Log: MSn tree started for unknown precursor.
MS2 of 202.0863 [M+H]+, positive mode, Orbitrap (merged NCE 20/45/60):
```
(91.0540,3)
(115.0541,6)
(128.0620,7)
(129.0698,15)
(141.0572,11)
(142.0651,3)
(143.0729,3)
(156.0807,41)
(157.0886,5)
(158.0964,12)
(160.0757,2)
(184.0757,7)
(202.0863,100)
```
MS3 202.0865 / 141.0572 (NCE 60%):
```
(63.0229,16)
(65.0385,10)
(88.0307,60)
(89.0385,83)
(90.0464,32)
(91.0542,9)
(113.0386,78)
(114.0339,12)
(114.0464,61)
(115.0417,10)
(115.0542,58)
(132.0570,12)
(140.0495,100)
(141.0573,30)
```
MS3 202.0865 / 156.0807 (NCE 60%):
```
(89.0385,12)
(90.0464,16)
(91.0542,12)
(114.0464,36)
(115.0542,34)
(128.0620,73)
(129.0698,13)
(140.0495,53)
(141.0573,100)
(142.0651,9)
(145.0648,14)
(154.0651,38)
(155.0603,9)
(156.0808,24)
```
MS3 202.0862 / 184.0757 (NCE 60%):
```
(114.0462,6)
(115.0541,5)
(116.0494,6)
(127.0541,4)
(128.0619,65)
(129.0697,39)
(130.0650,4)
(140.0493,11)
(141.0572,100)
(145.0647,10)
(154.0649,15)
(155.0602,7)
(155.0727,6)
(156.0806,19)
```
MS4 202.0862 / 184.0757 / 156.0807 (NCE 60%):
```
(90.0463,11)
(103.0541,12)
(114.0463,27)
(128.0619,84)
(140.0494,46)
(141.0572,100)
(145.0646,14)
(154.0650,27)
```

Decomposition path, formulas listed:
C12H12NO2+, minus C2H5O2 gives C10H7N+
C12H12NO2+, minus CH2O2 gives C11H10N+
C12H12NO2+, minus H2O gives C12H10NO+, minus CO gives C11H10N+
FORMULA: C12H11NO2
SMILES: Cc1ccc2cc(C(=O)O)c(C)nc2c1
